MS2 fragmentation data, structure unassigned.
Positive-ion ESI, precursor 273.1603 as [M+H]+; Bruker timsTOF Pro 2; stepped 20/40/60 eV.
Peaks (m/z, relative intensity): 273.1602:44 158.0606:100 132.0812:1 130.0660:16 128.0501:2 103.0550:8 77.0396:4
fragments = 158.0606 C10H8NO+, 130.0660 C9H8N+, 77.0396 C6H5+
formula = C16H20N2O2
rdbe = 8
smiles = CCC1(CNC(=O)c2cn(C)c3ccccc23)COC1
